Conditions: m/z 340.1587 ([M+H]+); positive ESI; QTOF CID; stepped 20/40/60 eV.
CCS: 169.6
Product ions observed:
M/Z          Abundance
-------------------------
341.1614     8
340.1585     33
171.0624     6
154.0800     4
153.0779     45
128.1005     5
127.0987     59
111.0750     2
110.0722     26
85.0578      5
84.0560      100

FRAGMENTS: 171.0624 C9H9F2O+; 127.0987 C5H11N4+; 84.0560 C3H6N3+
FORMULA: C15H19F2N5O2
RDBE: 8
SMILES: CC(NC(=O)NCc1cccc(OCC(F)F)c1)c1nncn1C
